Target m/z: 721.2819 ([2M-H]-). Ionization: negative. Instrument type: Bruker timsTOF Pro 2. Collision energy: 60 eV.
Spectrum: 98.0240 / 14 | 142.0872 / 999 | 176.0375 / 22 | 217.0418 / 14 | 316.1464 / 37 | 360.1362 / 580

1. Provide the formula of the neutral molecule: C18H20FN3O4
2. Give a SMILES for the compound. c1cc(-c2noc(CCC(=O)NC3(C(=O)O)CCCCC3)n2)ccc1F
